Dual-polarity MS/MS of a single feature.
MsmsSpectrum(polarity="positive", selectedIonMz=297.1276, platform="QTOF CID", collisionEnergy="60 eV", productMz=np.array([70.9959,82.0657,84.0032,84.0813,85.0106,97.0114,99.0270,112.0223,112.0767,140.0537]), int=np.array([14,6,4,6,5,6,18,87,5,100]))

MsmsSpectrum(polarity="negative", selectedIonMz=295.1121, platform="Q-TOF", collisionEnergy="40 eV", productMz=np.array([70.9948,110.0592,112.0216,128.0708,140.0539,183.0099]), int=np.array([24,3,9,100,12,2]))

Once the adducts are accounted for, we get 296.1203 from 297.1276 as [M+H]+; 296.1194 from 295.1121 as [M-H]-.
1. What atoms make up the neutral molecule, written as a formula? C14H20N2O3S
2. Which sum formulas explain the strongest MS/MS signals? from the [M+H]+ precursor, 140.0537 C7H10NS+; 112.0223 C5H6NS+; 97.0114 C5H5S+; 84.0813 C5H10N+; 82.0657 C5H8N+
3. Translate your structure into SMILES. c1(C)nc(CCCC(=O)N2CCC(C(=O)O)CC2)cs1
4. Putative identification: 1-[4-(2-methyl-1,3-thiazol-4-yl)butanoyl]piperidine-4-carboxylic acid
